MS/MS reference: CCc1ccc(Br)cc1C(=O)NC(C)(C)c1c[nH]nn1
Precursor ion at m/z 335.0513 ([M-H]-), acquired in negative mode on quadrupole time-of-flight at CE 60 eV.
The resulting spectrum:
(78.9187 100) Br-
(81.0462 28) C4H5N2-
(108.0564 89) C5H6N3-
